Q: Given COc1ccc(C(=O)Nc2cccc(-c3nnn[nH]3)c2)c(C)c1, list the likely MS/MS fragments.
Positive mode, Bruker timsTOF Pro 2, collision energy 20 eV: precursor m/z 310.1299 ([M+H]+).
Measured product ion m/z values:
> 30 %: 282.125	149.060 [C9H9O2+] | 5–30 %: 310.130 [C16H16N5O2+]	160.051	123.081 [C8H11O+]
